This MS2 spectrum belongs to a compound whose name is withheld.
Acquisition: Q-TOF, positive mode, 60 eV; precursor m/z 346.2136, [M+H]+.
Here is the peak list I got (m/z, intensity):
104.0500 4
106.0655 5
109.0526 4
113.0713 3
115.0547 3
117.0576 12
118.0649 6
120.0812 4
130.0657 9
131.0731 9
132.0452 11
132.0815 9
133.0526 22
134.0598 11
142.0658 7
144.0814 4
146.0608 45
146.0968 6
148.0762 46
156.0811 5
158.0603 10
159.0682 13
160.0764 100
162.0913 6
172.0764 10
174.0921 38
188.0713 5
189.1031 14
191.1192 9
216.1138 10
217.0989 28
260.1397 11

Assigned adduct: [M+H]+. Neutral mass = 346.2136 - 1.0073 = 345.2063 Da.
26 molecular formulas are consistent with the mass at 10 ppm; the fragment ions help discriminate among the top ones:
C10H29FN7O3P +2.8 ppm, 59%
C19H27N3O3 +3.1 ppm, 89%
C9H25F2N9O3 +4.3 ppm, 48%
C24H27NO -8.5 ppm, 78%
C16H29ClFN5 -9.4 ppm, 56%
m/z 189.1031 unexplained by C24H27NO; explained by C19H27N3O3 as C11H13N2O+.
Assigned: C19H27N3O3; ppm error +3.1; rings + double bonds 8.
Annotated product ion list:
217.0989 C12H13N2O2+, loss of C7H15NO
189.1031 C11H13N2O+, loss of C8H15NO2
174.0921 C11H12NO+, loss of C8H16N2O2
160.0764 C10H10NO+, loss of C9H18N2O2
148.0762 C9H10NO+, loss of C10H18N2O2
146.0608 C9H8NO+, loss of C10H20N2O2
133.0526 C8H7NO+, loss of C11H21N2O2
Cleaved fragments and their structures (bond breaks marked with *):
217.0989 *C(=O)N1CC2CC(C1)c1cccc(=O)n1C2
189.1031 *N1CC2CC(C1)c1cccc(=O)n1C2
174.0921 *CC1CC(C*)c2cccc(=O)n2C1
148.0762 *C1CC(*)c2cccc(=O)n2C1
Output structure O=C(NCCOC1CCCC1)N1CC2CC(C1)c1cccc(=O)n1C2, formula C19H27N3O3.
